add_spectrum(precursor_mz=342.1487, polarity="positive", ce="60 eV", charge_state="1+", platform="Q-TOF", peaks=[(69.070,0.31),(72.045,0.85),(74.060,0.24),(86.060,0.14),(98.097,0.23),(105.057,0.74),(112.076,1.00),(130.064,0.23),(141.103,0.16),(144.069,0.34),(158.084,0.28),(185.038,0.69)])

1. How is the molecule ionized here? [M+H]+
2. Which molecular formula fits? C15H23N3O4S
3. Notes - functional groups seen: amide, tertiary amine, sulfonamide, benzene ring, morpholine
4. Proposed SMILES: CCC1(C)COCCN1CC(=O)Nc1ccc(S(N)(=O)=O)cc1
